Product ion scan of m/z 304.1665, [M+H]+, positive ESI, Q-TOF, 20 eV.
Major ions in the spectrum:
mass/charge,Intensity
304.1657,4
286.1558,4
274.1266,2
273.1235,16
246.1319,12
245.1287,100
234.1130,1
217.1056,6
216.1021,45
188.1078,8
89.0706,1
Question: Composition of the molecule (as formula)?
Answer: C16H21N3O3
Question: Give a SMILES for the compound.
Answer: CNC(=O)CNC(=O)C1CCN(c2ccc(C)c(C)c2)C1=O
